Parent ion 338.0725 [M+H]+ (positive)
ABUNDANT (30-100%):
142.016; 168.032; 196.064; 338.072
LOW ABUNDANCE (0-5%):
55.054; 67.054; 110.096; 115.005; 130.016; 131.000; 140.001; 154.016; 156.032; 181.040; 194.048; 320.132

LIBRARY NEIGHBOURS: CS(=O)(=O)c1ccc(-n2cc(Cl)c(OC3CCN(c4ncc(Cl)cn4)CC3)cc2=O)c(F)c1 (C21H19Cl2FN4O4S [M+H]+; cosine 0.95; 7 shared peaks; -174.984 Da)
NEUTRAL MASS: 337.0652
FORMULA: C15H16ClN3O2S
GROUPS: sulfone; benzene ring; piperidine; pyrimidine; aryl chloride
SMILES: O=S(=O)(c1ccccc1)C1CCN(c2ncc(Cl)cn2)CC1
NAME: 2-[4-(Benzenesulfonyl)piperidin-1-yl]-5-chloropyrimidine
INSTRUMENT: Orbitrap ID-X
COLLISION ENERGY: NCE 20/30/60 merged
